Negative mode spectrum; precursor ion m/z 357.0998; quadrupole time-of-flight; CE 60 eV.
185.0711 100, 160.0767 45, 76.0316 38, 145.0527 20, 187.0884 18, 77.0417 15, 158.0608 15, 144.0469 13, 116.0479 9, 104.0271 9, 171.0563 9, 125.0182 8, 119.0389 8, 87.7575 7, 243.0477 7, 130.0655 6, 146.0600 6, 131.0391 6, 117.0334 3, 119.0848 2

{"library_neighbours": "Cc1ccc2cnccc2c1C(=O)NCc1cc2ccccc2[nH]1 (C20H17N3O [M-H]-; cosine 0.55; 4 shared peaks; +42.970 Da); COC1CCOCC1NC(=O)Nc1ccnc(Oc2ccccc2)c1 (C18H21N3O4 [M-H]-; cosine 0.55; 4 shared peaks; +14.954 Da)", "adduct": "[M-H]-", "candidate_formulas": "C14H21F3O5S (+2.5 ppm), C19H19ClN2O3 (-3.8 ppm), C10H20F2N6O2S2 (+3.8 ppm), C14H16F2N4O5 (-5.0 ppm); 106 CHNOPSFCl formulas within 10 ppm", "formula": "C19H19ClN2O3", "fragments": "187.0884 C11H11N2O-; 185.0711 C11H9N2O-; 171.0563 C10H7N2O-; 160.0767 C10H10NO-; 158.0608 C10H8NO-; 144.0469 C9H6NO-; 125.0182 C7H6Cl-; 76.0316 C6H4-", "rdbe": "11", "name": "4-{4-[(2-chlorophenyl)methyl]piperazine-1-carbonyl}benzoic acid", "smiles": "C(=O)(O)c1ccc(C(=O)N2CCN(Cc3ccccc3Cl)CC2)cc1"}
